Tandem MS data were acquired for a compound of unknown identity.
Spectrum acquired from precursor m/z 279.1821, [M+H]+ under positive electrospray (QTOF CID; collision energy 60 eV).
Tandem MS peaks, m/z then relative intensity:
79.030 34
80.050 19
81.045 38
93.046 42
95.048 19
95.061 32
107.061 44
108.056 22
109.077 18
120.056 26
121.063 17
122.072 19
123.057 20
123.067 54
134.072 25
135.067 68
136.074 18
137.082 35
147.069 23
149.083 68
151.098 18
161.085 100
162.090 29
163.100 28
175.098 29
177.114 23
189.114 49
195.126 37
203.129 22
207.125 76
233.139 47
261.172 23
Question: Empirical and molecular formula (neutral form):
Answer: C14H22N4O2
Question: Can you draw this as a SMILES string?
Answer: OCC1CCCN1c1cc(N2CCCOCC2)ncn1
